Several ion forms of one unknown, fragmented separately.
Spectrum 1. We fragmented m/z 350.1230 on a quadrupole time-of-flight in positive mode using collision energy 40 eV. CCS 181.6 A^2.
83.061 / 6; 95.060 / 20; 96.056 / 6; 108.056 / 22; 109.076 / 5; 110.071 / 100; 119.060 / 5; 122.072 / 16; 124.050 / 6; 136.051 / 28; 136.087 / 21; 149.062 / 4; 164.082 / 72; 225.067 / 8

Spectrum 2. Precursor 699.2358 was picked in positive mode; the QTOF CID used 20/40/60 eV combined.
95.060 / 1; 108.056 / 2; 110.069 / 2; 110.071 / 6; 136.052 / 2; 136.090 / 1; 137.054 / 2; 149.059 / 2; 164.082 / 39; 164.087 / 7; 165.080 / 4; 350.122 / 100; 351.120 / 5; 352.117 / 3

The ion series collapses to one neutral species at 349.1157 from 350.1230 as [M+H]+, 349.1143 from 699.2358 as [2M+H]+.
Question: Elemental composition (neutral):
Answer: C16H14F3N5O
Question: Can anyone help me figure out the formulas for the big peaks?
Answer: from the [2M+H]+ precursor, 350.122 C16H15F3N5O+, 164.082 C8H10N3O+, 110.071 C5H8N3+
Question: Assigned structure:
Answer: C(#N)c1cc(C(F)(F)F)ccc1NC1CCN(c2cnn(C)c2)C1=O
Question: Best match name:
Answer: 2-{[1-(1-methyl-1H-pyrazol-4-yl)-2-oxopyrrolidin-3-yl]amino}-5-(trifluoromethyl)benzonitrile
